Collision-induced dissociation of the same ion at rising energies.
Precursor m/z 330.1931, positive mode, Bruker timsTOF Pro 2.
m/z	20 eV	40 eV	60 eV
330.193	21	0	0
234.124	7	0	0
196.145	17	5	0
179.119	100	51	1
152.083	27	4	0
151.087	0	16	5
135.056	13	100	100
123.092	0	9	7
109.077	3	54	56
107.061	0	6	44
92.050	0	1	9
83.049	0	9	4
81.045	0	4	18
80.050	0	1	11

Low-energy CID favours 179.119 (C10H15N2O+), whereas high-energy CID favours 135.056 (C7H7N2O+).
Adduct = [M+H]+
Formula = C17H23N5O2
Smiles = CCn1cc(C2OCCCC2NC(=O)Nc2cnccc2C)cn1
